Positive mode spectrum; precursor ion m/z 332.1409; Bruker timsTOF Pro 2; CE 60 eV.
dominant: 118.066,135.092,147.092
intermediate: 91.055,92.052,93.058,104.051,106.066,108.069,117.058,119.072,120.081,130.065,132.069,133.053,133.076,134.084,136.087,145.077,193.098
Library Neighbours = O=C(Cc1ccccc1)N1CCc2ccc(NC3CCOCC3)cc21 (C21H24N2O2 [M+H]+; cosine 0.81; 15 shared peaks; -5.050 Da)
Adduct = [M+H]+
Neutral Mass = 331.1332
Candidate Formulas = C8H20F2N7O3P (+0.9 ppm), C17H18FN3O3 (+1.2 ppm), C14H22ClF4NO (+3.1 ppm), C13H22F4NO2P (+3.6 ppm), C17H18F5N (-7.0 ppm); 55 CHNOPSFCl formulas within 10 ppm
Formula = C17H18FN3O3
Precursor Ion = C17H19FN3O3+
Smiles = CC(Nc1cccc(NC(=O)CO)c1)C(=O)Nc1cccc(F)c1
